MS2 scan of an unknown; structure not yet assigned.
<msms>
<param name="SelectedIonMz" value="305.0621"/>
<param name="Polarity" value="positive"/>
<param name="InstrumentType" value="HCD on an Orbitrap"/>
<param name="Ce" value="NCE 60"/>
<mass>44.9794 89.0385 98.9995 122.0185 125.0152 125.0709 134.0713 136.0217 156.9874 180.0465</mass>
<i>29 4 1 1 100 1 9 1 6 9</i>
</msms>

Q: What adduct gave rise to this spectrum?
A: [M+H]+
Q: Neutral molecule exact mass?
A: 304.0549
Q: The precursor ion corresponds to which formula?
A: C14H14ClN4S+
Q: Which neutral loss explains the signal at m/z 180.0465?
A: C7H6Cl
Q: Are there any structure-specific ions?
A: 125.0152 = chlorobenzyl
Q: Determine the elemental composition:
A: C14H13ClN4S
Q: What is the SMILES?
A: Cc1cc(C)n2c(SCc3ccccc3Cl)nnc2n1
Q: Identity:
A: 3-[(2-chlorobenzyl)thio]-5,7-dimethyl[1,2,4]triazolo[4,3-a]pyrimidine
